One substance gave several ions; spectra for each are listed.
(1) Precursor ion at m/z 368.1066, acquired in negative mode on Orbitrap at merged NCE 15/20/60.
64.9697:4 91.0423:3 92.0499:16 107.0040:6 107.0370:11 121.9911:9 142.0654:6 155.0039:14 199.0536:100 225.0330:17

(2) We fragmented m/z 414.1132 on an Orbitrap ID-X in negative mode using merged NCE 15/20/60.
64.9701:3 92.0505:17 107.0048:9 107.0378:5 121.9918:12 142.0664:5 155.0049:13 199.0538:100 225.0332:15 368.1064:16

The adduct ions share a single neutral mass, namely 369.1139 from 368.1066 as [M-H]-; 369.1150 from 414.1132 as [M+HCOO]-.
- So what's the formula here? C19H19N3O3S
- Assign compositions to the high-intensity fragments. from the [M+HCOO]- precursor, 368.1064 C19H18N3O3S-, 225.0332 C9H9N2O3S-, 155.0049 C6H5NO2S-, 107.0048 C2H5NO2S-, 92.0505 C6H6N-
- 2D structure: CCNS(=O)(=O)c1ccc(NC(=O)Nc2cccc3ccccc23)cc1
